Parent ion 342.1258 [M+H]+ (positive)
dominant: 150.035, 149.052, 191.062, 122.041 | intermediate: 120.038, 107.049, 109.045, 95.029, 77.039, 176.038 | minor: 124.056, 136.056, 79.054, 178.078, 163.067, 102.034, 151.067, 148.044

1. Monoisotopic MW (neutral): 341.1176
2. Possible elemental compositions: C18H16FN3O3 (+2.8 ppm), C11H24N3O5PS (+3.2 ppm), C9H20ClN7O5 (-8.6 ppm), C12H21ClFN3O5 (+9.2 ppm); 65 CHNOPSFCl formulas within 10 ppm
3. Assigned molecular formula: C18H16FN3O3
4. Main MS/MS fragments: 191.062 C10H8FN2O+, 150.035 C8H5FNO+, 149.052 C8H6FN2+
5. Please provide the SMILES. c1cccc(F)c1C(NC(=O)COc1ccccc1)c1noc(C)n1
6. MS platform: Bruker timsTOF Pro 2
7. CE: 40 eV
8. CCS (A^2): 177.9
